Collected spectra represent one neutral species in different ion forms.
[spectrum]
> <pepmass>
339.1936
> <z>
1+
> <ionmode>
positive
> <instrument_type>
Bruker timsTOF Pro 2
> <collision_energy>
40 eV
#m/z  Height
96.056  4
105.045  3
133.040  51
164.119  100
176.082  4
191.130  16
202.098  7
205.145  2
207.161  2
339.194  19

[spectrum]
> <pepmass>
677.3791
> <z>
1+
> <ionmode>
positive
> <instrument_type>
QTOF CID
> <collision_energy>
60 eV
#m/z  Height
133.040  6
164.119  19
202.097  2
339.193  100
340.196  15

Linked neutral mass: 338.1863 from 339.1936 as [M+H]+; 338.1859 from 677.3791 as [2M+H]+
Proposed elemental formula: C18H22N6O. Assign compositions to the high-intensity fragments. from the [M+H]+ precursor, 202.098 C11H12N3O+; 191.130 C10H15N4+; 176.082 C9H10N3O+; 164.119 C9H14N3+; 133.040 C7H5N2O+. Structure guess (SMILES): c1c(C#N)cc(C(=O)N2CCn3c(C4CCCC4)nnc3C2C)n1C.
